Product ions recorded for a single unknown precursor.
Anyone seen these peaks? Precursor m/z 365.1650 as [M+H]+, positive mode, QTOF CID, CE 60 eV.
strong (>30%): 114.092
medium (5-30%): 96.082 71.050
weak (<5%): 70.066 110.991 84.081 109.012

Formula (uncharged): C17H24N4O3S. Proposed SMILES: C(C)CN(Cc1nnc(-c2cccs2)o1)C(=O)CN1CCC(O)CC1.
